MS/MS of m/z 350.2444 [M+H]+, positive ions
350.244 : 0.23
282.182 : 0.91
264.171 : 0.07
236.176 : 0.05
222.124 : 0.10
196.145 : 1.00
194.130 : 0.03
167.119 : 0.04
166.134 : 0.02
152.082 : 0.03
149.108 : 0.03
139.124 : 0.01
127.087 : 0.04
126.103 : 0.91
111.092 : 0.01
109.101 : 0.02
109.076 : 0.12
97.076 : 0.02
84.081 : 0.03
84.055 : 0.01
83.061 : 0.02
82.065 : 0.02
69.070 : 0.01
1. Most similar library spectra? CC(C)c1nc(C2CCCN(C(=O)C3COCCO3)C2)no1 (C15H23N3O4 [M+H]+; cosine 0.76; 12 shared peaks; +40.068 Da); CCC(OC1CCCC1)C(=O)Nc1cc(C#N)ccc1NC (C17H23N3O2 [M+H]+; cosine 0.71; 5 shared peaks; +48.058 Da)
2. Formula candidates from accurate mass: C19H31N3O3 (+1.7 ppm), C18H36ClNO3 (-3.6 ppm), C19H34ClF2N (+6.7 ppm), C15H27N9O (+9.4 ppm); 17 CHNOPSFCl formulas within 10 ppm
3. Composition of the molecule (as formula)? C19H31N3O3
4. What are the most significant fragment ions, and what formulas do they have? 282.182 C14H24N3O3+, 196.145 C10H18N3O+, 126.103 C6H12N3+
5. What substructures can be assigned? amide, piperidine
6. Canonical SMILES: CCC(OC1CCCC1)C(=O)N1CCCC(c2noc(C(C)C)n2)C1
7. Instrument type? Bruker timsTOF Pro 2
8. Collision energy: stepped 20/40/60 eV
9. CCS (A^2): 185.0
